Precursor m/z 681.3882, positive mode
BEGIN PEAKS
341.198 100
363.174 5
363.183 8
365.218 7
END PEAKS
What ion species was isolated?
[2M+H]+
Neutral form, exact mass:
340.1899
What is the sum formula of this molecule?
C19H24N4O2
Fragment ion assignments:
341.198 C19H25N4O2+
MS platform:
Bruker timsTOF Pro 2
Which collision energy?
20/40/60 eV combined
CCS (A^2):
238.1
